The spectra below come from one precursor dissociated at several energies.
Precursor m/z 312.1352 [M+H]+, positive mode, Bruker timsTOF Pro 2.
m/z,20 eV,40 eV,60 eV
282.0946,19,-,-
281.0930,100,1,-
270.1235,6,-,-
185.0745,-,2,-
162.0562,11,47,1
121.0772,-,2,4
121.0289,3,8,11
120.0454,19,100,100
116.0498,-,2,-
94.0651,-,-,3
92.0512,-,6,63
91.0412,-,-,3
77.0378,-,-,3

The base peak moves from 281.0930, C16H13N2O3+, at the lowest energy to 120.0454, C7H6NO+, at the highest.
Key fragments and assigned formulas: 281.0930 C16H13N2O3+, 162.0562 C9H8NO2+, 120.0454 C7H6NO+, 92.0512 C6H6N+
Formula: C17H17N3O3
Any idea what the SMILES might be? CNC(=O)c1ccc(NC(=O)c2ccc(NC(C)=O)cc2)cc1
